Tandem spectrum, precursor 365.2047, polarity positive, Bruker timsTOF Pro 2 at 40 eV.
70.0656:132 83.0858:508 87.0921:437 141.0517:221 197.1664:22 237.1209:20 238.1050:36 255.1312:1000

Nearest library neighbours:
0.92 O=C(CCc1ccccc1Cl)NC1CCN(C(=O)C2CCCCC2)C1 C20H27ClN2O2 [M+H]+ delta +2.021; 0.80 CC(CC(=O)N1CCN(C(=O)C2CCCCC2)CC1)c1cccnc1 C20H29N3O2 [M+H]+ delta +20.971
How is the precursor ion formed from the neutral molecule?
[M+H]+
Monoisotopic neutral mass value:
364.1962
Formula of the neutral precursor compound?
C20H26F2N2O2
Anyone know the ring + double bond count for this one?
8
Compound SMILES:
C1CCC(C(=O)N2CCC(NC(=O)CCc3cccc(F)c3F)C2)CC1
Proper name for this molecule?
N-(1-cyclohexanecarbonylpyrrolidin-3-yl)-3-(2,3-difluorophenyl)propanamide
